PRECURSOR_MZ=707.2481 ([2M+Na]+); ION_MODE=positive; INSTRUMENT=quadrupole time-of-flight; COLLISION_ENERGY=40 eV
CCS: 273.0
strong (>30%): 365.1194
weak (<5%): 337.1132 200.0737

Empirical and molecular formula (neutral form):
C18H16F2N4O
Annotated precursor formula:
C36H32F4N8NaO2+
